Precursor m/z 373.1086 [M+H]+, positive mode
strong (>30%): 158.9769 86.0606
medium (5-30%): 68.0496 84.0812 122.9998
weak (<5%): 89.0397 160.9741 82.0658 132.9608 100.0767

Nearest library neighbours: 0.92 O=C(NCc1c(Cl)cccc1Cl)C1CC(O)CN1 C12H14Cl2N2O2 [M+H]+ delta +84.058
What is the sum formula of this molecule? C17H22Cl2N2O3
Write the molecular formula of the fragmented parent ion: C17H23Cl2N2O3+
Total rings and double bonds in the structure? 7
In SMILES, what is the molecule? C1CN(C(=O)C2CC(O)CN2)CCC1OCc1ccc(Cl)c(Cl)c1
Which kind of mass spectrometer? Bruker timsTOF Pro 2
CE: 60 eV
CCS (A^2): 177.1
